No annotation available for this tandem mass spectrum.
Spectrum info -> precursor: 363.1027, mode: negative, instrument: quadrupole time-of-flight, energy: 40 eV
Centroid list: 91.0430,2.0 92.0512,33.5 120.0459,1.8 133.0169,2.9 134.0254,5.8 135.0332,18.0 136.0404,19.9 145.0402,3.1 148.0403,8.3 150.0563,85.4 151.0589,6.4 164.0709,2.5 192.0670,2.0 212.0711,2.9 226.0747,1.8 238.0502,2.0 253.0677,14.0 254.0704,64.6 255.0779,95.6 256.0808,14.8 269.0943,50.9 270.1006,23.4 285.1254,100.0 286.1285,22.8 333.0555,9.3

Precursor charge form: [M-H]-. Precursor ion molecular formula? C17H19N2O5S-. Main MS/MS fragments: 333.0555 C15H13N2O5S-; 285.1254 C16H17N2O3-; 269.0943 C15H13N2O3-; 150.0563 C8H8NO2-; 92.0512 C6H6N-. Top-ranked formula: C17H20N2O5S. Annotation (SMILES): COc1ccc(CNC(=O)c2ccccc2NS(C)(=O)=O)cc1OC.
